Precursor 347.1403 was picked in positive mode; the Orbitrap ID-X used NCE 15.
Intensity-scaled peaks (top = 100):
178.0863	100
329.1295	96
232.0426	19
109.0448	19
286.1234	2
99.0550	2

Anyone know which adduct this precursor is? [M+H]+. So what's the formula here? C18H19FN2O4. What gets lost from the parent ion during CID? H2O (water) to 329.1295. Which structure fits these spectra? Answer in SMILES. CC(O)(CNC(=O)NCc1ccc(F)cc1)c1ccc2c(c1)OCO2.
